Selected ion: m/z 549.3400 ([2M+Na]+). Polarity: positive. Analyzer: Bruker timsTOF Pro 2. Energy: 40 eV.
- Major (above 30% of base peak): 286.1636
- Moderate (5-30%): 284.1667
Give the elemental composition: C13H21N5O.
